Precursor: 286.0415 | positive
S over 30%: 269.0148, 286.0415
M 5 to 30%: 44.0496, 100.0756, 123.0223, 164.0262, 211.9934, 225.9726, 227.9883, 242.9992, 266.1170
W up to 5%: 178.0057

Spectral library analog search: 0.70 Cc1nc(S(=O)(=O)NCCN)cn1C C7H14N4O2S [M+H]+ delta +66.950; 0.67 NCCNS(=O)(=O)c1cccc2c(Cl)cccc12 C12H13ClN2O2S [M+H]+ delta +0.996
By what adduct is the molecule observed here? [M+H]+
Q: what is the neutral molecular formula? C11H12ClN3O2S
Ion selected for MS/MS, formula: C11H13ClN3O2S+
Neutral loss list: H3N (ammonia) to 269.0148
Into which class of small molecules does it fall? Organoheterocyclic compounds > Isoquinolines and derivatives
Annotation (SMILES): O=S(=O)(NCCN)c1ccc(Cl)c2ccncc12
Which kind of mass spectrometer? Orbitrap ID-X
CE: NCE 20
